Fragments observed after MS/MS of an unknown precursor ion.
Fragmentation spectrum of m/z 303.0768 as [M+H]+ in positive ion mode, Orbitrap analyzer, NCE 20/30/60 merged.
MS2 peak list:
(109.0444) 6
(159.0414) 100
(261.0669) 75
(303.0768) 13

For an [M+H]+ ion, the uncharged species has mass 303.0768 - 1.0073 = 302.0695 Da.
Accurate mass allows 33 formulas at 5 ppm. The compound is C13H13F3N2OS (-1.8 ppm, 7 rings plus double bonds).
Subformula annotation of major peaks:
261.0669 C11H12F3N2S+, loss of ketene (C2H2O)
159.0414 C8H6F3+, loss of C5H8N2OS
109.0444 C7H6F+, loss of C6H8F2N2OS
Here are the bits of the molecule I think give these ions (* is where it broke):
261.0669 *N1CCN=C1SCc1cccc(C(F)(F)F)c1
159.0414 *Cc1cccc(C(F)(F)F)c1
Identified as FC(F)(F)c1cccc(CSC2=NCCN2C(C)=O)c1 (molecular formula C13H13F3N2OS).
